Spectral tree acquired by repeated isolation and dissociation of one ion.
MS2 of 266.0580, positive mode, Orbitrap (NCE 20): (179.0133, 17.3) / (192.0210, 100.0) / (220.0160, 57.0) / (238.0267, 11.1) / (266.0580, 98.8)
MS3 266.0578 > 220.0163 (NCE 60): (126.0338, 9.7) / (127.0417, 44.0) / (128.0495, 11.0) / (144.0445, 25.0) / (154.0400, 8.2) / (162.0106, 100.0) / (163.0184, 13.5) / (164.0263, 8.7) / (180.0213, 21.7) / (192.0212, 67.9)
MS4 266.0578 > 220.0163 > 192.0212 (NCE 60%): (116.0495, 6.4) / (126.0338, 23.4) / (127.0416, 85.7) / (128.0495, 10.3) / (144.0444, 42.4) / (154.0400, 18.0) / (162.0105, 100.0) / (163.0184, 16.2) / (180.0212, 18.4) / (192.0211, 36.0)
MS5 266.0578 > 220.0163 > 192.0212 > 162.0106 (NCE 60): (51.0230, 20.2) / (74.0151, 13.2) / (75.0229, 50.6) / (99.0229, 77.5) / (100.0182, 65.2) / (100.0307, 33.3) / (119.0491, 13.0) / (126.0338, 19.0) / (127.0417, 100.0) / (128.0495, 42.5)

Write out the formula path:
C13H13ClNO3+ -(C2H6O)-> C11H7ClNO2+ -(CO)-> C10H7ClNO+ -(CH2O)-> C9H5ClN+
{"adduct": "[M+H]+", "formula": "C13H12ClNO3", "smiles": "CCOC(=O)COc1ccc(Cl)c2cccnc12"}
